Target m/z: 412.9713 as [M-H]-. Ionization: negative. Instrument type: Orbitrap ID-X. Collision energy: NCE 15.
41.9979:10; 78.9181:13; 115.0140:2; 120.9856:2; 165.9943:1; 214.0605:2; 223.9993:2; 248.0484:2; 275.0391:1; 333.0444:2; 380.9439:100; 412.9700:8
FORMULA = C14H12BrFN4O3S
SMILES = COC(=O)NNC(=O)c1nc(SCc2ccc(F)cc2)ncc1Br
